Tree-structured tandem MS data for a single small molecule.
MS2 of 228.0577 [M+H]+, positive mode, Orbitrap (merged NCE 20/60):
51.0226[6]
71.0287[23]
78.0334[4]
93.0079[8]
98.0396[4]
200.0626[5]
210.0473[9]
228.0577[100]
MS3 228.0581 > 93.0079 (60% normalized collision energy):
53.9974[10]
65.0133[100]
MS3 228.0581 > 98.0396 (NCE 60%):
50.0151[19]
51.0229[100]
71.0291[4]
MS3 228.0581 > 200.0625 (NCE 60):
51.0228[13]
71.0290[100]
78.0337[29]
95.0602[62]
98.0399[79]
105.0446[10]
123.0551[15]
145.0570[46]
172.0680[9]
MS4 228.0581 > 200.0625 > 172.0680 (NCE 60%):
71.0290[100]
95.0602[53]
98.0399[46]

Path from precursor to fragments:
C9H8F2N3O2+ -(CO)-> C8H8F2N3O+ -(CO)-> C7H8F2N3+
Question: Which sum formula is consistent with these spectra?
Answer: C9H7F2N3O2
Question: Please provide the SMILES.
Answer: Cc1cc(C(F)F)n2ncc(C(=O)O)c2n1
